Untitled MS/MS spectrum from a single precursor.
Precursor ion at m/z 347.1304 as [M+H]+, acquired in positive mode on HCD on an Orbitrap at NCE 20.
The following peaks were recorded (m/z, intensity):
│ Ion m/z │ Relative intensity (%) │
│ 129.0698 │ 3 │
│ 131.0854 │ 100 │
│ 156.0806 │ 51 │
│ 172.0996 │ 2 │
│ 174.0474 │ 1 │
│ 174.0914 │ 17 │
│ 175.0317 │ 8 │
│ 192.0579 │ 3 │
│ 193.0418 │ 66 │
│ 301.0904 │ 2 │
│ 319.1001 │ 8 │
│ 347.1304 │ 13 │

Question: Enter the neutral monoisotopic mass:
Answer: 346.1241
Question: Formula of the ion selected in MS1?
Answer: C17H17F2N4O2+
Question: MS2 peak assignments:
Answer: 319.1001 C15H13F2N4O2+, 131.0854 C10H11+
Question: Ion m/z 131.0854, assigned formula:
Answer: C10H11+
Question: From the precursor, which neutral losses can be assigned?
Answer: C2H4 (ethylene) to 319.1001
Question: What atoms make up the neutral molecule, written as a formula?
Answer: C17H16F2N4O2
Question: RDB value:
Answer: 11
Question: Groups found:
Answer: benzene ring, pyrazole
Question: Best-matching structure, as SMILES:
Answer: Cn1nc(-c2nc(C3CCCc4ccccc43)no2)cc1OC(F)F
